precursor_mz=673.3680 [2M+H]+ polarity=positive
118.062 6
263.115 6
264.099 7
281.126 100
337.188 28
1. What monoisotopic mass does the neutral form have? 336.1798
2. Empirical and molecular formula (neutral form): C16H24N4O4
3. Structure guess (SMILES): CC(C)(C)OCc1cccc(CNC(=O)NC(C(N)=O)C(N)=O)c1
4. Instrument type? Bruker timsTOF Pro 2
5. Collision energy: 20 eV
6. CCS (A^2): 241.3
